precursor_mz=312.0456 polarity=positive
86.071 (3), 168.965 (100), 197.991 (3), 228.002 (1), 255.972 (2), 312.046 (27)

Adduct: [M+H]+
Formula: C11H14BrN5O
Fragments: 168.965 C7H6Br+
Smiles: c1(CNCC(O)c2nnn(C)n2)ccc(Br)cc1
Name: 2-[(4-bromobenzyl)amino]-1-(2-methyl-2H-tetrazol-5-yl)ethanol
Instrument: Orbitrap ID-X
Collision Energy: 20% (normalized)
